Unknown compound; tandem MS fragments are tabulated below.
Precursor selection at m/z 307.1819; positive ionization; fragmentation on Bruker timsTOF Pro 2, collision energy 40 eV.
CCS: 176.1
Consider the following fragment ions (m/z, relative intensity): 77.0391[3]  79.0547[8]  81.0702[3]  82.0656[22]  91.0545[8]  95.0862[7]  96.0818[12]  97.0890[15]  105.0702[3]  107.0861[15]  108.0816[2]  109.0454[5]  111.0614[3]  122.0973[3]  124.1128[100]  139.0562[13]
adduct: [M+H]+
neutral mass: 306.1744
precursor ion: C17H24FN2O2+
fragments: 139.0562 C8H8FO+; 124.1128 C8H14N+; 107.0861 C8H11+; 97.0890 C6H11N+; 82.0656 C5H8N+
diagnostic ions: 109.0454 = fluorobenzyl
formula: C17H23FN2O2
rdbe: 7
groups: amide; primary amine; benzene ring; piperidine; aryl fluoride
smiles: Cc1ccc(F)c(OCC(=O)N2CCCCC23CC(N)C3)c1
name: 2-(2-fluoro-5-methylphenoxy)-1-[(2r,4s)-2-amino-5-azaspiro[3.5]nonan-5-yl]ethan-1-one
